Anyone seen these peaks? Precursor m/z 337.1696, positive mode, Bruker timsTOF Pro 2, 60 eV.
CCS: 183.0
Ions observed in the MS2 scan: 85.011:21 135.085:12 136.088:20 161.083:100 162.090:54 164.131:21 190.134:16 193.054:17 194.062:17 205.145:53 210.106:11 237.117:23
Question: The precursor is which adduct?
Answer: [M+H]+
Question: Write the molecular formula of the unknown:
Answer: C16H24N4O2S
Question: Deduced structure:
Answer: CCCCc1c(C)nc2nc(SCC3CCOCO3)nn2c1C
